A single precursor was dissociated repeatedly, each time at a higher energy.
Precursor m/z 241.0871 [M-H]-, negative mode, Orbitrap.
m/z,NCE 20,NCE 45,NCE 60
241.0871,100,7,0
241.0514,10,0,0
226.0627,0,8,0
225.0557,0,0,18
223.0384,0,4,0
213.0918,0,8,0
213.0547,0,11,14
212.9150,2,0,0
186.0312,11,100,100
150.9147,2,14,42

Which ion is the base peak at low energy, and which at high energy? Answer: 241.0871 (C15H13O3-) and 186.0312 (C11H6O3-), respectively.
{"fragments": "225.0557 C14H9O3-, 213.0547 C13H9O3-, 186.0312 C11H6O3-", "formula": "C15H14O3", "class": "Benzenoids > Naphthalenes > Naphthoquinones", "np_class": "Polyketides; Naphthalenes", "smiles": "C1(=O)C(=O)c2ccccc2C(O)=C1CC=C(C)C", "name": "lapachol"}
